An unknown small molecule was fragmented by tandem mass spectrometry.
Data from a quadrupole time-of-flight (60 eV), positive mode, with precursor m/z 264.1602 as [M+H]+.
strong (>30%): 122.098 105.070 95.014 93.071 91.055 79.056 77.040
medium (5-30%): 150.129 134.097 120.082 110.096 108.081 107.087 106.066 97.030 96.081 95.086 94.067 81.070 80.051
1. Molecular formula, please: C15H21NO3
2. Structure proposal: O=C(O)C1(C(=O)N2CCCC3(CC=CCC3)C2)CC1
3. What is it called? 1-{2-azaspiro[5.5]undec-8-ene-2-carbonyl}cyclopropane-1-carboxylic acid
